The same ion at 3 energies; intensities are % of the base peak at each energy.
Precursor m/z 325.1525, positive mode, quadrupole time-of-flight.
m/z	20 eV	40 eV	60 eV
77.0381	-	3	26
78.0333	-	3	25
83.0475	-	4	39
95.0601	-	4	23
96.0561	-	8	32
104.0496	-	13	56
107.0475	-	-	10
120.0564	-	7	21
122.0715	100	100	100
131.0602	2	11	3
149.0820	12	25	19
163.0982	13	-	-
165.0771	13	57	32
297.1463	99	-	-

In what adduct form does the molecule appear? [M+H]+. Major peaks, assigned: 165.0771 C7H9N4O+, 163.0982 C8H11N4+, 149.0820 C7H9N4+, 122.0715 C6H8N3+, 120.0564 C6H6N3+, 96.0561 C4H6N3+, 95.0601 C5H7N2+, 83.0475 C5H7O+. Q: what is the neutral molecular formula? C15H16N8O. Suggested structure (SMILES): O=C(Cn1nnc(-c2ccccc2)n1)NC1CCc2ncnn2C1.
